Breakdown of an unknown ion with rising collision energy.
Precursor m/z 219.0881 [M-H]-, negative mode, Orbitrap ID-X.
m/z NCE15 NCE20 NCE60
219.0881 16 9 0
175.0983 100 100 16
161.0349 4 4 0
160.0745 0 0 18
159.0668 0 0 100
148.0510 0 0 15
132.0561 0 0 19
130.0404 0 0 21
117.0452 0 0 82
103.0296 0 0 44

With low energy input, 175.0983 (C9H11N4-) is the prominent product ion; with high energy input, 159.0668 (C8H7N4-) is.
Fragments: 175.0983 C9H11N4-; 160.0745 C8H8N4-; 159.0668 C8H7N4-; 148.0510 C7H6N3O-; 132.0561 C7H6N3-; 130.0404 C7H4N3-; 117.0452 C7H5N2-
Formula: C10H12N4O2
Smiles: CN(C)c1ncnc2c1cc(C(=O)O)n2C
